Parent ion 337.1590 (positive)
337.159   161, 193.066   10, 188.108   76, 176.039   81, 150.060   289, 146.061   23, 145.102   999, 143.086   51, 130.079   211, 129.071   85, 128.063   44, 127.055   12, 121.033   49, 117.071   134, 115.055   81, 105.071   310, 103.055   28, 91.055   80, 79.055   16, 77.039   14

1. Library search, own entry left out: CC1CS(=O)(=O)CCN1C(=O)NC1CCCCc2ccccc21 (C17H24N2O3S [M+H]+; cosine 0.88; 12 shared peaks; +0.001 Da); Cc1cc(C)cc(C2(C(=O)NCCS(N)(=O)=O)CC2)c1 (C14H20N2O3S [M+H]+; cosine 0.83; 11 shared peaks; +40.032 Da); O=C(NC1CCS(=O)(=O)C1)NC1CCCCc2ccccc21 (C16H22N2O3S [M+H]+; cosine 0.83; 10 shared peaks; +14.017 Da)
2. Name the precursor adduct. [M+H]+
3. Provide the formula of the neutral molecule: C17H24N2O3S
4. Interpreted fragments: 176.039 C6H10NO3S+, 150.060 C5H12NO2S+, 145.102 C11H13+, 130.079 C10H10+, 129.071 C10H9+, 117.071 C9H9+, 115.055 C9H7+, 105.071 C8H9+
5. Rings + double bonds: 7
6. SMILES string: Cc1ccccc1C(NC(=O)N1CCCS(=O)(=O)CC1)C1CC1
7. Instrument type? Bruker timsTOF Pro 2
8. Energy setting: stepped 20/40/60 eV
